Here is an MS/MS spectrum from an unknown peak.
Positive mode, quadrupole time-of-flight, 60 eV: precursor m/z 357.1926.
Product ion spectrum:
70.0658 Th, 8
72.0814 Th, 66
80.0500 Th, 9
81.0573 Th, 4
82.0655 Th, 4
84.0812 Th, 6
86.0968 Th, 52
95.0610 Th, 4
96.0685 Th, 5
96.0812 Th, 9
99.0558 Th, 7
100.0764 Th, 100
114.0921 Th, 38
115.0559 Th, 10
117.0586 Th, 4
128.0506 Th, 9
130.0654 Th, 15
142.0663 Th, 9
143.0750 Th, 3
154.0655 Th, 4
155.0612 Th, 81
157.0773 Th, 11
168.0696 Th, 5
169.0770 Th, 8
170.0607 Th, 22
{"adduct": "[M+H]+", "fragments": "100.0764 C5H10NO+; 86.0968 C5H12N+; 72.0814 C4H10N+", "diagnostic_ions": "100.0764 = methylene-morpholinium", "formula": "C19H24N4O3", "smiles": "COCCn1c(-c2nnc(C3CN(C)CC(C)O3)o2)cc2ccccc21"}
